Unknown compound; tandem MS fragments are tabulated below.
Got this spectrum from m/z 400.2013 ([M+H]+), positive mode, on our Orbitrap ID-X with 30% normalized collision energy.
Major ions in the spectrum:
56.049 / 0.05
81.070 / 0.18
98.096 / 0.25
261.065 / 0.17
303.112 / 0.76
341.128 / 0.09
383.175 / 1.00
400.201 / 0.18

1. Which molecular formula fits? C20H26ClN7
2. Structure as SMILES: CC(C)n1cnc2c(Nc3cccc(Cl)c3)nc(NC3CCCCC3N)nc21
